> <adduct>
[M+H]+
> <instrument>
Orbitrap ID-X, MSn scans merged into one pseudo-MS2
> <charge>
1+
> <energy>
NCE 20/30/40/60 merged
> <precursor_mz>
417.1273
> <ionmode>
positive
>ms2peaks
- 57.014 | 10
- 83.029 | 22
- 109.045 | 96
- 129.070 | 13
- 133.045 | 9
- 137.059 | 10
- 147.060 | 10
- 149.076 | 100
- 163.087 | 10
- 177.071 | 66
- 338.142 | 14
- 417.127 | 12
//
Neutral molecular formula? C21H21FN2O4S. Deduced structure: COc1cc(Cc2noc(C3(Cc4ccccc4F)CC3)n2)ccc1S(C)(=O)=O.
